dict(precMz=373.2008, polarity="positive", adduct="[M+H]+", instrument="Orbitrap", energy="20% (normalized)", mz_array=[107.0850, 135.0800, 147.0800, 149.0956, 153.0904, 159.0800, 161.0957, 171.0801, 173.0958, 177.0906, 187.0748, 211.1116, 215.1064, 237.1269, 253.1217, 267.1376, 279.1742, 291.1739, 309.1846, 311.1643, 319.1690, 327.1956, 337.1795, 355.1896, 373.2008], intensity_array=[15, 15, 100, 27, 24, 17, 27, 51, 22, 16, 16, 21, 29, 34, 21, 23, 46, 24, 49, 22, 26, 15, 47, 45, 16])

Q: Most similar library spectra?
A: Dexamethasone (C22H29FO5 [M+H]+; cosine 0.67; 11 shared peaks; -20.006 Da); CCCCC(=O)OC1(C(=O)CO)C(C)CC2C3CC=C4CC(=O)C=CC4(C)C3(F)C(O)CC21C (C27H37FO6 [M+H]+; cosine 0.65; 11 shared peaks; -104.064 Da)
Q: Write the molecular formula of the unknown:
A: C22H28O5
Q: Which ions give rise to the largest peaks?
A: 355.1896 C22H27O4+, 337.1795 C22H25O3+, 309.1846 C21H25O2+, 279.1742 C20H23O+, 237.1269 C17H17O+, 215.1064 C14H15O2+, 171.0801 C12H11O+, 147.0800 C10H11O+
Q: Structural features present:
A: ketone, alcohol, steroid-type tetracycle
Q: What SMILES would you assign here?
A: CC1CC2C3CCC4=CC(=O)C=CC4(C)C3C(=O)CC2(C)C1(O)C(=O)CO
Q: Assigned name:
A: meprednisone
